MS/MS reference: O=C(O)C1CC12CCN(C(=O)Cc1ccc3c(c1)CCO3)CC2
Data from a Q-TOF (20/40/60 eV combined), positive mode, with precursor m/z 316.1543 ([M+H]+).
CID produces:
质荷比;相对强度
77.0394;0.04
79.0550;0.05
81.0704;0.03
103.0548;0.04
105.0705;0.09
109.0657;0.07
110.0970;0.04
133.0655;1.00
138.0918;0.35
156.1024;0.18
190.0868;0.06
270.1500;0.03
298.1441;0.19
316.1548;0.71
CCS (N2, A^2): 178.7
